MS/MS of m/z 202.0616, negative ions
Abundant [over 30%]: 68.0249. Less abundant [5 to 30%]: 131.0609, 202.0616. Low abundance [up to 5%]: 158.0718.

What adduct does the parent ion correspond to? [M-H]-. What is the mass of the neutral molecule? 203.0695. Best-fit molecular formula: C10H9N3O2. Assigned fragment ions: 68.0249 C2H2N3-. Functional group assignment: carboxylic acid; benzene ring. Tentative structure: O=C(O)c1ccccc1Cn1cncn1. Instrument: Orbitrap ID-X. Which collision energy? NCE 15.
